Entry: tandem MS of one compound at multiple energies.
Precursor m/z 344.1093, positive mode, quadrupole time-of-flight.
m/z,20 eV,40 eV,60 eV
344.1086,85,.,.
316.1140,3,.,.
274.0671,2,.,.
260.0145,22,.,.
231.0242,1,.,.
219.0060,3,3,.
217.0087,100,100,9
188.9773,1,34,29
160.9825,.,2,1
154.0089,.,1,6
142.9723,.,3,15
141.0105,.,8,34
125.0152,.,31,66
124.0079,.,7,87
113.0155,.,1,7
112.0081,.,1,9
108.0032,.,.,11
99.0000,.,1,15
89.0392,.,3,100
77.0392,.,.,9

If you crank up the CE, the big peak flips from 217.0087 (C9H10ClO2S+) to 89.0392 (C7H5+).
1. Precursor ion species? [M+H]+
2. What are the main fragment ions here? 260.0145 C10H11ClNO3S+, 217.0087 C9H10ClO2S+, 188.9773 C7H6ClO2S+, 142.9723 C6H4ClS+, 125.0152 C7H6Cl+, 89.0392 C7H5+
3. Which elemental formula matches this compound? C16H22ClNO3S
4. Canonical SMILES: CCCC1(C(=O)NCc2cc(Cl)cc(S(=O)(=O)CC)c2)CC1
